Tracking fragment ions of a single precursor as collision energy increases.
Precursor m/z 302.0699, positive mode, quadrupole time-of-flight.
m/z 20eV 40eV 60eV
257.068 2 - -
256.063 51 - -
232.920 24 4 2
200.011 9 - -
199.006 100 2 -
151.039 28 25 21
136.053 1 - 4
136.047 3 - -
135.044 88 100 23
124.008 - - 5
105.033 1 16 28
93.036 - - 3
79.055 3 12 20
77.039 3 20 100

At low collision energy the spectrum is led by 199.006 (C8H7O4S+); at high energy, 77.039 (C6H5+) takes over.
- Ion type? [M+H]+
- MS2 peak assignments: 256.063 C11H14NO4S+; 199.006 C8H7O4S+; 135.044 C8H7O2+; 105.033 C7H5O+; 79.055 C6H7+; 77.039 C6H5+
- Which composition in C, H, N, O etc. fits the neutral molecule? C12H15NO6S
- Predicted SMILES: Cc1cc2c(cc1S(=O)(=O)N(C)C(C)C(=O)O)OCO2
- What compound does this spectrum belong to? 2-(N-methyl-6-methyl-1,3-dioxaindane-5-sulfonamido)propanoic acid
